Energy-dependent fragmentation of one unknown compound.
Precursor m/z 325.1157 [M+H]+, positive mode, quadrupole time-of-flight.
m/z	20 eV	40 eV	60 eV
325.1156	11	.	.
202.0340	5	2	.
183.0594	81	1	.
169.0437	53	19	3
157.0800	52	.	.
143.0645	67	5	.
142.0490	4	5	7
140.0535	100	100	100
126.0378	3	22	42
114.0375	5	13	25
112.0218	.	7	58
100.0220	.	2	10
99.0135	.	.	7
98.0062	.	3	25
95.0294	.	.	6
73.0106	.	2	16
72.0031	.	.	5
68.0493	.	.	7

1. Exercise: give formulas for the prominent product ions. 183.0594 C8H11N2OS+; 169.0437 C7H9N2OS+; 157.0800 C7H13N2S+; 143.0645 C6H11N2S+; 140.0535 C7H10NS+; 126.0378 C6H8NS+; 114.0375 C5H8NS+; 112.0218 C5H6NS+
2. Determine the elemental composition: C14H20N4OS2
3. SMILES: CCC(NC(=O)NCC(C)c1nccs1)c1nc(C)cs1
